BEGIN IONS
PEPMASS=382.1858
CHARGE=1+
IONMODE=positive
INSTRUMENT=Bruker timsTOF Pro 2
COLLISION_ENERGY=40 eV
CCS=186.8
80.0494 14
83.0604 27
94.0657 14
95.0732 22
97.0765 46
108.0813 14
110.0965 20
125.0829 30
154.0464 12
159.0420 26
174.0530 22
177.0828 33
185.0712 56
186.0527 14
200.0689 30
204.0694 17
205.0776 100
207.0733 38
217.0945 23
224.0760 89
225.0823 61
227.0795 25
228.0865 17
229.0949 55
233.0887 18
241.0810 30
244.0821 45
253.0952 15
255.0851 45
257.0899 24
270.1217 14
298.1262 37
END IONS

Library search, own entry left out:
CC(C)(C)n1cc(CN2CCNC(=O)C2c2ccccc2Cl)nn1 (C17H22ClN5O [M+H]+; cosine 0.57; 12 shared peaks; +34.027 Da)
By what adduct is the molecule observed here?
[M+H]+
What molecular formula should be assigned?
C18H22F3N5O
Product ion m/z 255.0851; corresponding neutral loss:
C7H13NO
Identify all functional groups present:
lactam; tertiary amine; benzene ring; piperazine; trifluoromethyl
Candidate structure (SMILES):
c1c(CN2CCNC(=O)C2c2ccccc2C(F)(F)F)nnn1C(C)(C)C
